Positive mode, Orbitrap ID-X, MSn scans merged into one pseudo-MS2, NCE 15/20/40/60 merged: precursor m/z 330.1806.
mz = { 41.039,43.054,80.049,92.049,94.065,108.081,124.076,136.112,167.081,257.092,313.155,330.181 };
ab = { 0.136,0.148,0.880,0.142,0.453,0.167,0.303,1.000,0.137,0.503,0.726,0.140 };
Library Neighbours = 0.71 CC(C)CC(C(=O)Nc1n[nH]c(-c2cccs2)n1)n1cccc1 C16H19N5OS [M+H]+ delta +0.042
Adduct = [M+H]+
Neutral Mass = 329.1739
Candidate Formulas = C16H25F2N3S (-1.2 ppm), C18H23N3O3 (-1.9 ppm), C13H26F3N3OS (-4.7 ppm); 18 CHNOPSFCl formulas within 5 ppm
Formula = C18H23N3O3
Rdbe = 9
Smiles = COc1ccc(C(N)=O)cc1NC(=O)C(CC(C)C)n1cccc1
